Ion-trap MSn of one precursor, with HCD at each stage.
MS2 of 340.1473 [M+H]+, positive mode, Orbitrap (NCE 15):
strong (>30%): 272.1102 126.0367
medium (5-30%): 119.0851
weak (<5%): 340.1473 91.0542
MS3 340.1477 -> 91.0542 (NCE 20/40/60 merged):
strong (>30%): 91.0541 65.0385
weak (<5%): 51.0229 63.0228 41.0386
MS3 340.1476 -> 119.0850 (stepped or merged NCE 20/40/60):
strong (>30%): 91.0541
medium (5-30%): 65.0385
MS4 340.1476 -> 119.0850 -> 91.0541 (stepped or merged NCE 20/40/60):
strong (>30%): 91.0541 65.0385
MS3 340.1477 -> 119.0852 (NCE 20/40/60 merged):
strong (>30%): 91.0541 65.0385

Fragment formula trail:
C19H22N3OS+ -(C12H15N3OS)-> C7H7+
C19H22N3OS+ -(C10H11N3OS)-> C9H11+ -(C2H4)-> C7H7+
Which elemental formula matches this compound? C19H21N3OS
Proposed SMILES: n1cccn1C(CNC(=O)C(CC)c1ccccc1)c1ccsc1
